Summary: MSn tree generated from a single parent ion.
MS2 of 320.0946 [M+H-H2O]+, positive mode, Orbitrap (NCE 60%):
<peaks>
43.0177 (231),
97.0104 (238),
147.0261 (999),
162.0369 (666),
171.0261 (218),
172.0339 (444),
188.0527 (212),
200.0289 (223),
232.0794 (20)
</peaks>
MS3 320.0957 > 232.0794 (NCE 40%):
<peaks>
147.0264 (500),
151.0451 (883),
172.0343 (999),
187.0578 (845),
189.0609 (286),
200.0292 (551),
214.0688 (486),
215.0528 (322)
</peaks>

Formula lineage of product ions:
C16H18NO4S+ -(C3H4O3)-> C13H14NOS+
1. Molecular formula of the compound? C16H19NO5S
2. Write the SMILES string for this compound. CC(=O)OC(C)(C)C(=O)NCC(O)(c1ccco1)c1cccs1
